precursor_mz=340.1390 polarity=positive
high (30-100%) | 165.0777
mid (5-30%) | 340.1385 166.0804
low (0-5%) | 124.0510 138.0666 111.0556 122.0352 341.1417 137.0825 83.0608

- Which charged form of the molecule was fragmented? [M+H]+
- State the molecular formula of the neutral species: C15H16F3N5O
- How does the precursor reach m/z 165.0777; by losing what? C8H8F3N
- Proposed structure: c1ncc(NC(=O)N(C)Cc2cc(F)c(F)c(F)c2)c(N(C)C)n1
- Instrument: Bruker timsTOF Pro 2
- CE: stepped 20/40/60 eV
- CCS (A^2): 174.7
